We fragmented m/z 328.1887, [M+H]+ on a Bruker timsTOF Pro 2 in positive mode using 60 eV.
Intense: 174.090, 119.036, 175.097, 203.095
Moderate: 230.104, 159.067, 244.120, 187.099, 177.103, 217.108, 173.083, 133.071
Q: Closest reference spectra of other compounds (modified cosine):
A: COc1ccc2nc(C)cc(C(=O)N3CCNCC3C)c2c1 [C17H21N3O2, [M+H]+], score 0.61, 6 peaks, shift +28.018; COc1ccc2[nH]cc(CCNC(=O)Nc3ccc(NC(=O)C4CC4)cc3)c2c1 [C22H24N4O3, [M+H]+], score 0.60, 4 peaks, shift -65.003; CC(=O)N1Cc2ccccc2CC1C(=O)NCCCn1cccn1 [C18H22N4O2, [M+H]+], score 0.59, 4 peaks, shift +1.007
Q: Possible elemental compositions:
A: C16H21N7O (+2.0 ppm), C21H23F2N (+4.8 ppm), C10H23F2N7O3 (-5.0 ppm), C11H21F4N7 (+6.0 ppm); 31 CHNOPSFCl formulas within 10 ppm
Q: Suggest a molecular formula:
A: C16H21N7O
Q: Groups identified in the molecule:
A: amide, pyrazole, pyrimidine
Q: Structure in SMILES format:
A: CN(CCn1cccn1)C(=O)c1cc(C(C)(C)C)n2ncnc2n1
Q: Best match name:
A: 7-tert-butyl-N-methyl-N-[2-(1H-pyrazol-1-yl)ethyl]-[1,2,4]triazolo[1,5-a]pyrimidine-5-carboxamide
